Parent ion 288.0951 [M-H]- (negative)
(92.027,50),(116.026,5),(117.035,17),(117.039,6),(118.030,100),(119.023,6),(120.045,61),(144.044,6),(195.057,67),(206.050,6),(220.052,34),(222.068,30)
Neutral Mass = 289.1027
Formula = C15H13F2N3O
Precursor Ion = C15H12F2N3O-
Fragments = 222.068 C13H8N3O-; 195.057 C12H7N2O-; 144.044 C9H6NO-; 120.045 C7H6NO-; 118.030 C7H4NO-; 117.035 C8H5O-
Smiles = N#Cc1ccnc(NCc2cccc(OCC(F)F)c2)c1
Instrument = Bruker timsTOF Pro 2
Collision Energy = 60 eV
Ccs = 167.6
